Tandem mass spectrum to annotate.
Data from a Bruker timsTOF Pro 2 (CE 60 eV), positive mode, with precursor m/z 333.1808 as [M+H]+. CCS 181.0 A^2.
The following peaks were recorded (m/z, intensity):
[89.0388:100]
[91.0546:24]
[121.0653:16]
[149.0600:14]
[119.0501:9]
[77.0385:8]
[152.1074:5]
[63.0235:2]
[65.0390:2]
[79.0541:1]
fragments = 152.1074 C9H14NO+, 149.0600 C9H9O2+, 121.0653 C8H9O+, 119.0501 C8H7O+, 91.0546 C7H7+, 89.0388 C7H5+, 77.0385 C6H5+
formula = C18H24N2O4
smiles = CNC(=O)C12CCOCC1CN(C(=O)c1cccc(COC)c1)C2
